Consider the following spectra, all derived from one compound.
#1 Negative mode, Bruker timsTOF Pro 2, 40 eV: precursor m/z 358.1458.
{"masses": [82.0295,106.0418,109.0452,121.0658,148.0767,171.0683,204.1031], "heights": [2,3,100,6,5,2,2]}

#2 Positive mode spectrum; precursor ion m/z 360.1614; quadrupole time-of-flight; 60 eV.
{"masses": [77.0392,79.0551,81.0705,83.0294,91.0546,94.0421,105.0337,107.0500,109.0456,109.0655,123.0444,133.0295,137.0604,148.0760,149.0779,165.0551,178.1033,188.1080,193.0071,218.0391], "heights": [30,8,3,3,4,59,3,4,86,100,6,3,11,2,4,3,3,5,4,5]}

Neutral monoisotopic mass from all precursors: 359.1531 from 358.1458 as [M-H]-; 359.1541 from 360.1614 as [M+H]+.
1. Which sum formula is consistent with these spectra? C20H22FNO4
2. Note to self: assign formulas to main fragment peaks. from the [M+H]+ precursor, 178.1033 C11H13FN+, 149.0779 C10H10F+, 123.0444 C7H7O2+, 109.0456 C7H6F+, 91.0546 C7H7+
3. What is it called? 2-{3-[(4-fluorophenyl)methyl]-3-hydroxypyrrolidin-1-yl}-2-(3-methoxyphenyl)acetic acid
4. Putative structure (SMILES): COc1cccc(C(C(=O)O)N2CCC(O)(Cc3ccc(F)cc3)C2)c1
